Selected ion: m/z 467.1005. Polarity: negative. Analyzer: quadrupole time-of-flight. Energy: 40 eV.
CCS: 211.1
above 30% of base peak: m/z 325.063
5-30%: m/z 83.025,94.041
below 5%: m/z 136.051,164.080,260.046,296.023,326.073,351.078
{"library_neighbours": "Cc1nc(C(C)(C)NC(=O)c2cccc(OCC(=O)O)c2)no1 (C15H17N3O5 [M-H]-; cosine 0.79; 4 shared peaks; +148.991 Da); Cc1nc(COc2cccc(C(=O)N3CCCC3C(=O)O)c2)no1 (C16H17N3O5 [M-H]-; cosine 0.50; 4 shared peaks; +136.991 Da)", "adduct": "[M+HCOO]-", "candidate_formulas": "C18H20Cl2N6O2 (-0.4 ppm), C15H21Cl2FN6O3 (-3.1 ppm), C23H25Cl2FS (-3.6 ppm), C19H12F2N8O2 (-6.7 ppm), C17H14ClF3N8 (+9.7 ppm); 252 CHNOPSFCl formulas within 10 ppm", "formula": "C18H20Cl2N6O2", "fragments": "325.063 C14H15Cl2N4O-; 94.041 C4H4N3-; 83.025 C3H3N2O-", "smiles": "CCC(CC)(NC(=O)c1cn(Cc2noc(C)n2)nn1)c1ccc(Cl)c(Cl)c1"}
